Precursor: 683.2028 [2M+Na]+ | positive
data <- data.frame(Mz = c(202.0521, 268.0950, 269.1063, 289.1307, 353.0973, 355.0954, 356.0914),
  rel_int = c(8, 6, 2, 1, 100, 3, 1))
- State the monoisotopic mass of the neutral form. 330.1072
- So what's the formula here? C14H22N2O3S2
- What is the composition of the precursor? C28H44N4NaO6S4+
- Which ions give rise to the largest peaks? 202.0521 C8H12NO3S+
- In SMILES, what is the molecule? s1ccnc1C1(NS(=O)(=O)C2(COC)CC2C)CCCC1
- Which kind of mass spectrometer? Bruker timsTOF Pro 2
- Which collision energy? 40 eV
- Collision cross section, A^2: 243.0
